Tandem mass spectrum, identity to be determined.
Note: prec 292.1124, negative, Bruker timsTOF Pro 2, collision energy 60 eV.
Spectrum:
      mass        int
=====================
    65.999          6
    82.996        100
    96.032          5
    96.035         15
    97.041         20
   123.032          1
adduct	[M-H]-
formula	C14H19N3O2S
smiles	Cc1cc(NC(=O)CNC(c2cccs2)C(C)C)on1
